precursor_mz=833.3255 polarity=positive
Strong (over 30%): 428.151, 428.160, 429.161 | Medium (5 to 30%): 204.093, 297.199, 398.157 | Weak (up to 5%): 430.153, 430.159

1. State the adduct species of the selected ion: [2M+Na]+
2. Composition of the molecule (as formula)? C23H23N3O4
3. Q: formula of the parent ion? C46H46N6NaO8+
4. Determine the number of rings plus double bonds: 14
5. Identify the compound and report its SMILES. O=C(NC(Cc1c[nH]c2ccccc12)C(=O)O)c1ccc(N2CCCCC2=O)cc1
6. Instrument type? Bruker timsTOF Pro 2
7. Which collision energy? 40 eV
8. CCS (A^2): 281.8
